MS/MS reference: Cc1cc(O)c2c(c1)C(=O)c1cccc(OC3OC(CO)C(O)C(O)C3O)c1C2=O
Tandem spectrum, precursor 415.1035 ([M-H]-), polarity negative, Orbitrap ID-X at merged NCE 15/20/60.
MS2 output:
295.0601 11 C17H11O5-
277.0495 12 C17H9O4-
267.0651 4 C16H11O4-
266.0573 2 C16H10O4-
253.0493 100 C15H9O4-
249.0545 4 C16H9O3-
239.0701 6 C15H11O3-
225.0544 13 C14H9O3-
113.0238 3 C5H5O3-
101.0237 2 C4H5O3-
